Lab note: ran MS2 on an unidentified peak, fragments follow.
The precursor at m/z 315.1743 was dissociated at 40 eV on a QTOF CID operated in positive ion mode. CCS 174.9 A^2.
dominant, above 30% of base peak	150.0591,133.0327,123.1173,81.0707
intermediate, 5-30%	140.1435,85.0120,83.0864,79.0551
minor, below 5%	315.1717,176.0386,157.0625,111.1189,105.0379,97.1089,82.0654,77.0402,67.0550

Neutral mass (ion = [M+H]+): 315.1743 - 1.0073 = 314.1670 Da.
For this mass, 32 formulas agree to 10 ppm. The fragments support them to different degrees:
C13H20F2N6O +1.1 ppm, 96%
C15H26N2O3S +1.9 ppm, 99%
C13H23FN6S -6.0 ppm, 96%
The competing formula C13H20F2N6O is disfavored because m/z 85.0120, explained by C15H26N2O3S as C4H5S+, is not a subformula ion of it.
Formula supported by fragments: C15H26N2O3S, +1.9 ppm, RDBE 4.
Formulas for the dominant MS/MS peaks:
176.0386 C6H10NO3S+, loss of C9H17N
150.0591 C5H12NO2S+, loss of C10H15NO
140.1435 C9H18N+, loss of C6H9NO3S
133.0327 C5H9O2S+, loss of C10H18N2O
123.1173 C9H15+, loss of C6H12N2O3S
85.0120 C4H5S+, loss of C11H22N2O3
83.0864 C6H11+, loss of C9H16N2O3S
81.0707 C6H9+, loss of C9H18N2O3S
79.0551 C6H7+, loss of C9H20N2O3S
The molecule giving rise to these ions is O=C(NCC1CCCS1(=O)=O)NC1CC1C1CCCCC1 (C15H26N2O3S).
